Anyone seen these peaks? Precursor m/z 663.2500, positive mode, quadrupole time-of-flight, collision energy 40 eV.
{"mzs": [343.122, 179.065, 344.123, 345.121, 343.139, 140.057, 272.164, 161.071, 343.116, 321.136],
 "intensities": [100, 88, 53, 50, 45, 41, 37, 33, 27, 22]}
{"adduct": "[2M+Na]+", "formula": "C15H20N4O2S", "smiles": "COc1ncc(C)cc1NC(=O)NC(C)(C)c1nc(C)cs1"}
